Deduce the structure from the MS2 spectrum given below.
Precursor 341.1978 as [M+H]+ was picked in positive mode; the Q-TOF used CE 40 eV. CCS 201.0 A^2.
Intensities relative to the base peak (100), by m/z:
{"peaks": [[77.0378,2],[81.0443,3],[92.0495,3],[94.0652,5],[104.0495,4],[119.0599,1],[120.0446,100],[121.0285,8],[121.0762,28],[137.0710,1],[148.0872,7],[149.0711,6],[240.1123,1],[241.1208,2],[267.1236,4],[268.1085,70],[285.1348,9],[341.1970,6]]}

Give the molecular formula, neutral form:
C19H24N4O2
What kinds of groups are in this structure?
amide, benzene ring, imidazole
Compound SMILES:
CCC(C)NC(=O)c1ccc(NC(=O)C2CCn3cncc3C2)cc1
